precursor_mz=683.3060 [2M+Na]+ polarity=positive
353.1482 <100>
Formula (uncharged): C18H22N2O4. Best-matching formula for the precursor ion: C36H44N4NaO8+. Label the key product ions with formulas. 353.1482 C18H22N2NaO4+. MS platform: Bruker timsTOF Pro 2. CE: stepped 20/40/60 eV. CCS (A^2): 256.2.
